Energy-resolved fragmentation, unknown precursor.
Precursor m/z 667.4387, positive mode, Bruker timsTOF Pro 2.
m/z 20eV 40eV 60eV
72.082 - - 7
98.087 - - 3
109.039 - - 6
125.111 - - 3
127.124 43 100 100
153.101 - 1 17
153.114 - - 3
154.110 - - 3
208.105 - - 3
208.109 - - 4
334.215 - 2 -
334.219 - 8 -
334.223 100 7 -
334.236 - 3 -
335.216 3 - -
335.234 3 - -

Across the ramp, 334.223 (C17H28N5O2+) is the base peak at the low end and 127.124 (C7H15N2+) at the high end.
ADDUCT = [2M+H]+
FRAGMENTS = 334.223 C17H28N5O2+; 153.101 C8H13N2O+; 127.124 C7H15N2+
FORMULA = C17H27N5O2
SMILES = c1(C(NC(=O)N2CCN(C3CC3)CC2)C(C)C)nc(C2CC2)no1
